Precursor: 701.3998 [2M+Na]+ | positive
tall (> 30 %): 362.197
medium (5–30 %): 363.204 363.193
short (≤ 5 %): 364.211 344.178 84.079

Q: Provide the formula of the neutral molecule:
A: C19H25N5O
Q: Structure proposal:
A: CC1CN(Cc2ccccc2)CC1C(=O)NC1(c2nnc[nH]2)CCC1
Q: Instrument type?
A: Bruker timsTOF Pro 2
Q: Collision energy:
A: 40 eV
Q: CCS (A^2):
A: 261.1
